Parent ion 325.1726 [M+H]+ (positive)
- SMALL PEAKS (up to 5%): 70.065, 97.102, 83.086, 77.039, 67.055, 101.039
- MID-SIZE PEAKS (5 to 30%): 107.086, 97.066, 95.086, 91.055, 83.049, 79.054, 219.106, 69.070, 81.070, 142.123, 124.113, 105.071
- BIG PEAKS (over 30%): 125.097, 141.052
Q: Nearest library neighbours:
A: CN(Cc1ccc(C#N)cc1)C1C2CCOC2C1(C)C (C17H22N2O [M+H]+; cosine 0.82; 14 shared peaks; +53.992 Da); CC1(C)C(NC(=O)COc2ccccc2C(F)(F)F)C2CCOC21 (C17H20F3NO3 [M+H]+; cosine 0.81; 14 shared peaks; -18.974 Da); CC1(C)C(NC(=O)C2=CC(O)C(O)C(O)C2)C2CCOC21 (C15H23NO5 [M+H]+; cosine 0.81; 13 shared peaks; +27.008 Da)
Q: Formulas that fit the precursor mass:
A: C10H22F2N8S (-0.9 ppm), C19H26ClFO (-0.9 ppm), C17H22F2N2O2 (+1.2 ppm), C9H21FN8O4 (-5.1 ppm); 33 CHNOPSFCl formulas within 10 ppm
Q: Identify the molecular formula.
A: C17H22F2N2O2
Q: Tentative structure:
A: CC1(C)C(NC(=O)NCCc2cccc(F)c2F)C2CCOC21
Q: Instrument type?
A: Bruker timsTOF Pro 2
Q: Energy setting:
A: 40 eV
Q: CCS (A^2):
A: 169.9
